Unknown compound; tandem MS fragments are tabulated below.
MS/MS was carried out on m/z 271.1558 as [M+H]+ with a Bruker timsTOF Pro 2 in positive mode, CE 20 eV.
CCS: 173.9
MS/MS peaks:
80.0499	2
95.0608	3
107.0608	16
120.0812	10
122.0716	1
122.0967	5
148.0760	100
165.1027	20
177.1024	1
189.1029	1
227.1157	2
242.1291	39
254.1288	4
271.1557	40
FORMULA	C15H18N4O
SMILES	CN(C)c1cccc(C(=O)N2CCc3nc[nH]c3C2)c1
